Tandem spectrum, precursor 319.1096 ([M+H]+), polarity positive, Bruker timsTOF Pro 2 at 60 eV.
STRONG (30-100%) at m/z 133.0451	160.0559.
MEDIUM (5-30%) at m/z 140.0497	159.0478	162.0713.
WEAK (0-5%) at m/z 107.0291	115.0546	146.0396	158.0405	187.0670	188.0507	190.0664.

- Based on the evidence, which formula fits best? C16H15FN2O4
- Any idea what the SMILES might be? Cc1nc2cc(F)ccc2cc1C(=O)N1CCOC(C(=O)O)C1
